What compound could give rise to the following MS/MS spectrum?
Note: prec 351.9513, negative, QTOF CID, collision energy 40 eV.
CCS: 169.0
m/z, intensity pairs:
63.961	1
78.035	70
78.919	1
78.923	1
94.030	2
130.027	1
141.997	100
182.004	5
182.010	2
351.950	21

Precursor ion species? [M-H]-. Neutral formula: C11H8BrN5O2S. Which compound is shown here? N-{6-bromo-[1,2,4]triazolo[1,5-a]pyridin-2-yl}pyridine-3-sulfonamide. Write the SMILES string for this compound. O=S(=O)(Nc1nc2ccc(Br)cn2n1)c1cccnc1.
